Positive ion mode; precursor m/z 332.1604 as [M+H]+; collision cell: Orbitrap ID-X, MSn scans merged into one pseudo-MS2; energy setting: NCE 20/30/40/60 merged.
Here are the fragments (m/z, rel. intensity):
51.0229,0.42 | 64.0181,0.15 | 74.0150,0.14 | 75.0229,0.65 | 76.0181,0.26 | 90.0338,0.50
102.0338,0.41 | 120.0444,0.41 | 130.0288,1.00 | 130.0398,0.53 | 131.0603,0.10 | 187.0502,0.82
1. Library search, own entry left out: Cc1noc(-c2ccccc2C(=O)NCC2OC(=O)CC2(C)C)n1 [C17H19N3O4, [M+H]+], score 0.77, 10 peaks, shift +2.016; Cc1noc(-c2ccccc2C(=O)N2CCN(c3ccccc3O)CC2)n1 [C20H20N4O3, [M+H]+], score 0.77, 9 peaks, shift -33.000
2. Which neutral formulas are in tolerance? C17H21N3O4 (-0.2 ppm), C13H25F3NO3P (+2.1 ppm), C13H28F2NO2PS (-4.6 ppm); 20 CHNOPSFCl formulas within 5 ppm
3. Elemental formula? C17H21N3O4
4. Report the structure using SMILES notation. COCC1(O)CCN(C(=O)c2ccccc2-c2nc(C)no2)CC1
